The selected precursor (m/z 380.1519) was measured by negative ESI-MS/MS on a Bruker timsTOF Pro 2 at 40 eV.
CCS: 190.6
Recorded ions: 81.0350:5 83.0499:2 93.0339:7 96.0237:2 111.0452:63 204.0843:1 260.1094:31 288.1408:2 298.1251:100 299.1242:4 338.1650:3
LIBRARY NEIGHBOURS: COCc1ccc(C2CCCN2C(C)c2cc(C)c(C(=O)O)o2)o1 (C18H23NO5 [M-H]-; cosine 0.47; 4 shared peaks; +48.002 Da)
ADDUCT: [M+HCOO]-
NEUTRAL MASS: 335.1533
FORMULA: C18H22FNO4
FRAGMENTS: 298.1251 C18H17FNO2-, 260.1094 C15H15FNO2-, 111.0452 C6H7O2-, 93.0339 C6H5O-, 81.0350 C5H5O-
GROUPS: amide, alcohol, benzene ring, aryl fluoride
NAME: (3R,4S,5R)-N-[3-(3-fluorophenyl)cyclopentyl]-3,4,5-trihydroxycyclohex-1-ene-1-carboxamide
SMILES: O=C(NC1CCC(c2cccc(F)c2)C1)C1=CC(O)C(O)C(O)C1
